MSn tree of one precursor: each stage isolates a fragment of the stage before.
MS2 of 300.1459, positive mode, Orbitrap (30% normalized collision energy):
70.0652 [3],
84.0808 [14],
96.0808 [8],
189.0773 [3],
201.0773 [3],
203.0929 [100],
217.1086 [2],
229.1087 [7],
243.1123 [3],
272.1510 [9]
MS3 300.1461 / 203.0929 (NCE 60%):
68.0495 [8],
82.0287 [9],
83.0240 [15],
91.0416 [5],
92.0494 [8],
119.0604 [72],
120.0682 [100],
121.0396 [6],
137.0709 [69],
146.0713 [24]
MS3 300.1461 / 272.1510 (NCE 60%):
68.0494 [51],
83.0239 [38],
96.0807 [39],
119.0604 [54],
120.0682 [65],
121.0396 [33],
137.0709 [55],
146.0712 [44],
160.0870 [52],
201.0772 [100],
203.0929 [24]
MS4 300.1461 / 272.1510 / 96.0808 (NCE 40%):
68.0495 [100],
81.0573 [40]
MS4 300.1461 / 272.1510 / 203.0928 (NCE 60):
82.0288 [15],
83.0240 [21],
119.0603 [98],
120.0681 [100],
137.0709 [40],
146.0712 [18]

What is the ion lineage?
C15H18N5O2+, minus C5H7NO gives C10H11N4O+
C15H18N5O2+, minus CO gives C14H18N5O+, minus C8H8N4O gives C6H10N+
C15H18N5O2+, minus CO gives C14H18N5O+, minus C4H7N gives C10H11N4O+
State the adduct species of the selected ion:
[M+H]+
Which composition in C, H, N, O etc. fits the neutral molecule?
C15H17N5O2
SMILES:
Cc1noc(-c2ccc(N3CCN(C4CC4)C(=O)C3)nc2)n1
